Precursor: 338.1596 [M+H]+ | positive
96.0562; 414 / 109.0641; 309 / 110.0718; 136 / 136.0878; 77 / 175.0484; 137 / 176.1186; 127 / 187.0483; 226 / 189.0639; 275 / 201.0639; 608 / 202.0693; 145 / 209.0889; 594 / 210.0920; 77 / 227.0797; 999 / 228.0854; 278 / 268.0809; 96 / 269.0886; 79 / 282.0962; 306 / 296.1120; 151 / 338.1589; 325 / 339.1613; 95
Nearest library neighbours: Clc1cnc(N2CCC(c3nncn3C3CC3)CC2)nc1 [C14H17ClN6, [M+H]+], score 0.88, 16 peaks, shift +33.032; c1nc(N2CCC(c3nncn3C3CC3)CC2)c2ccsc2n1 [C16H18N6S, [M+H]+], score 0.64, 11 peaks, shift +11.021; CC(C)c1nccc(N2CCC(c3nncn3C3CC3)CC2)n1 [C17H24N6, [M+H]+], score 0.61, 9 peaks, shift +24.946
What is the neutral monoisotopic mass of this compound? 337.1514
Formulas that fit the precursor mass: C16H18F3N5 (+2.6 ppm), C15H28FNO2S2 (-6.6 ppm), C13H22F3N5S (-7.3 ppm); 36 CHNOPSFCl formulas within 10 ppm
What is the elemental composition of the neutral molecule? C16H18F3N5
Assigned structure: FC(F)(F)c1cccc(N2CCC(c3nncn3C3CC3)CC2)n1
Which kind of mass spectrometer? Bruker timsTOF Pro 2
Energy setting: 40 eV
CCS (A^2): 171.9
